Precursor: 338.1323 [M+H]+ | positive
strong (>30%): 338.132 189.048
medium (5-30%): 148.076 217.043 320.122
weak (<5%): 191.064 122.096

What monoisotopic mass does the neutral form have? 337.1249. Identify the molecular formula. C19H19N3OS. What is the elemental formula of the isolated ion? C19H20N3OS+. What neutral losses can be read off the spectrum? H2O (water) to 320.122. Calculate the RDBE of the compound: 12. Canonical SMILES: Cc1cccc(NC(=O)Cc2csc(Nc3ccccc3)n2)c1C. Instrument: Orbitrap ID-X. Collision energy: NCE 20.
